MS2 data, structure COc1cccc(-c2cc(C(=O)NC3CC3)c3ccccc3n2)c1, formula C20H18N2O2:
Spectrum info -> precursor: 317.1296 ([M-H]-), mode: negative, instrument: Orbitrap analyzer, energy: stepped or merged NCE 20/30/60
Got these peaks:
44.998;3  82.029;6(C4H4NO-)  190.065;3(C14H8N-)  218.060;8(C15H8NO-)  219.068;6(C15H9NO-)  234.092;100(C16H12NO-)
248.107;4  252.102;10  264.103;2(C17H14NO2-)  317.128;46(C20H17N2O2-)
